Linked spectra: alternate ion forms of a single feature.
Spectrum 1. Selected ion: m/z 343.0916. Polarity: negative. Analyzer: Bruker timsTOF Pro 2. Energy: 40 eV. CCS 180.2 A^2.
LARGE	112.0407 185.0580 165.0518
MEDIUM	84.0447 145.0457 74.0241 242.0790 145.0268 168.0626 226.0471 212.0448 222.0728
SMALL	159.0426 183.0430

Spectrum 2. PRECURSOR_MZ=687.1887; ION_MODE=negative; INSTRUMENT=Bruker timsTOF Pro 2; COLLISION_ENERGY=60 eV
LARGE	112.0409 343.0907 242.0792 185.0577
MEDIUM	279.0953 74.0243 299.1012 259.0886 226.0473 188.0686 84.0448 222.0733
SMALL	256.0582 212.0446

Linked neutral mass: 344.0989 from 343.0916 as [M-H]-; 344.0980 from 687.1887 as [2M-H]-
Formula: C15H15F3N2O4
Fragments: from the [M-H]- precursor, 185.0580 C10H8F3-, 165.0518 C10H7F2-, 112.0407 C5H6NO2-, 84.0447 C4H6NO-, 74.0241 C2H4NO2-
Smiles: CN1C(=O)CC(C(=O)NCC(=O)O)C1c1ccc(C(F)(F)F)cc1
